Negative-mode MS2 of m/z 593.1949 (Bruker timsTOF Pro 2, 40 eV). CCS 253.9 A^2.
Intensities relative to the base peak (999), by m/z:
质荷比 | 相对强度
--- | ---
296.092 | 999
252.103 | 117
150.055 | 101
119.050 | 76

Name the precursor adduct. [2M-H]-. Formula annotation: C17H15NO4. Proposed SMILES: O=C(O)c1cccc(CNC(=O)C2COc3ccccc32)c1.
